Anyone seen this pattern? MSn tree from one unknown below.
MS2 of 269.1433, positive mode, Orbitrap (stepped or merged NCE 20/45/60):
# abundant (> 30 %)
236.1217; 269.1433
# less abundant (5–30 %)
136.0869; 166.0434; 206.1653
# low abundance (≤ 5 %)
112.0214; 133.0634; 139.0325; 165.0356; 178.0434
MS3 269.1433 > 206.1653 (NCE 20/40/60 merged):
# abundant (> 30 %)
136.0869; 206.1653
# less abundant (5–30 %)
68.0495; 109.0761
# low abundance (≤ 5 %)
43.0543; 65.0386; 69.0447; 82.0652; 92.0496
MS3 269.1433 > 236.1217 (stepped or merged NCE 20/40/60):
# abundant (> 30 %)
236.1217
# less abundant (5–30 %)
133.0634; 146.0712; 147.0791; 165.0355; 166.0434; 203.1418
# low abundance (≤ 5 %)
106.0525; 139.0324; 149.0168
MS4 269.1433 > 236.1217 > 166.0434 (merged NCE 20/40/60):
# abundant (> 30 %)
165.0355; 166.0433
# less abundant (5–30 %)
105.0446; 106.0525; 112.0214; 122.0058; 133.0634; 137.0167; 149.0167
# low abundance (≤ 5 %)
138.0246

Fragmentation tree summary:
C12H21N4OS+ -(HNOS)-> C12H20N3+
C12H21N4OS+ -(H3NO)-> C12H18N3S+ -(C5H10)-> C7H8N3S+
- Selected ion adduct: [M+H]+
- Elemental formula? C12H20N4OS
- Which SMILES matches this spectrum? CC(C)CCNc1ncnc2c1S(=N)(=O)CCC2
